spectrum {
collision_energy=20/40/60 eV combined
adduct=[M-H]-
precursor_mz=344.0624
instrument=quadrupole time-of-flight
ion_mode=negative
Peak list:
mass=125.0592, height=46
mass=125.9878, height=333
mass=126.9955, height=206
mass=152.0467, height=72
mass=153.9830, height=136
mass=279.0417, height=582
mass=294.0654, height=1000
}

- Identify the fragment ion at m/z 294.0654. C13H13ClN3O3-
- Composition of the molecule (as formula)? C14H14ClF2N3O3
- Propose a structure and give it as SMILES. COc1c(NC(=O)c2cc(Cl)ccc2OC(F)F)c(C)nn1C
